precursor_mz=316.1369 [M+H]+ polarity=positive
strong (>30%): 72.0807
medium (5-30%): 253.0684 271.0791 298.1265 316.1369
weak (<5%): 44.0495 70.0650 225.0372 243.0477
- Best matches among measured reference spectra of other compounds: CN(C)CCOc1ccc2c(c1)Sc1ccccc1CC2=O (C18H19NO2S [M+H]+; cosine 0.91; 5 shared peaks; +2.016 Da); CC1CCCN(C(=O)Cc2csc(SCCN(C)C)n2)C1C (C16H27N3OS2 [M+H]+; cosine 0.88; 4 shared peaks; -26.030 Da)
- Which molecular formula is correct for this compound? C18H21NO2S
- Main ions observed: 298.1265 C18H20NOS+; 271.0791 C16H15O2S+; 253.0684 C16H13OS+; 72.0807 C4H10N+
- Connectivity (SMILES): CN(C)CCOc1cccc2c1Sc1ccccc1CC2O
- Compound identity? 6-[2-(dimethylamino)ethoxy]-10,11-dihydrodibenzo[b,f]thiepin-10-ol
- Instrument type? Orbitrap ID-X
- Energy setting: NCE 30%
